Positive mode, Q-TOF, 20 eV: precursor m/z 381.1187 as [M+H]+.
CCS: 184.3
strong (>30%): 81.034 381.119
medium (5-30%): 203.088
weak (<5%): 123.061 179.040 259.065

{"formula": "C20H17FN4OS", "rdbe": "14", "groups": "thioether; benzene ring; pyridine; furan; aryl fluoride", "smiles": "Cc1ccc(CSc2nnc(-c3ccccn3)n2Cc2ccco2)cc1F", "name": "2-(5-{[(3-fluoro-4-methylphenyl)methyl]sulfanyl}-4-[(furan-2-yl)methyl]-4H-1,2,4-triazol-3-yl)pyridine"}
